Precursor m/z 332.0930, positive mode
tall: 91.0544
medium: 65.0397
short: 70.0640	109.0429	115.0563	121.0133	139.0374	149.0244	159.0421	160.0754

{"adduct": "[M+NH4]+", "formula": "C15H13F3O2S", "smiles": "O=S(=O)(Cc1ccccc1)Cc1cccc(C(F)(F)F)c1", "instrument": "Bruker timsTOF Pro 2", "collision_energy": "60 eV", "ccs": "174.5"}
